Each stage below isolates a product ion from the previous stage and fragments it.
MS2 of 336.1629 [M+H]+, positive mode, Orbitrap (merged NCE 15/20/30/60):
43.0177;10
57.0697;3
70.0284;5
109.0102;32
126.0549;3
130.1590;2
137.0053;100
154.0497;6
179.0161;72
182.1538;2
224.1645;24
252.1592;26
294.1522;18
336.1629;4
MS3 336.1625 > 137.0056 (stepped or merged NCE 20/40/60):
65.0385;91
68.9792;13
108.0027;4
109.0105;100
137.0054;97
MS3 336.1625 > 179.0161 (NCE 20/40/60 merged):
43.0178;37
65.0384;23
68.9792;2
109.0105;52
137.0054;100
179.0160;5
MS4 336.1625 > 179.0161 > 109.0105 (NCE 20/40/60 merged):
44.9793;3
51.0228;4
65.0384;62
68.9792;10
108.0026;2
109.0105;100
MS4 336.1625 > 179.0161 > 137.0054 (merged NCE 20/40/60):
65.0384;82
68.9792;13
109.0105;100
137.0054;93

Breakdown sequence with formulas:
C18H26NO3S+ -(C11H21NO2)-> C7H5OS+
C18H26NO3S+ -(C9H19NO)-> C9H7O2S+ -(C3H2O2)-> C6H5S+
C18H26NO3S+ -(C9H19NO)-> C9H7O2S+ -(C2H2O)-> C7H5OS+
- Formula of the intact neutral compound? C18H25NO3S
- Tentative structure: CCCCC(CC)CN1C(=O)C(O)=C(C(C)=O)C1c1cccs1
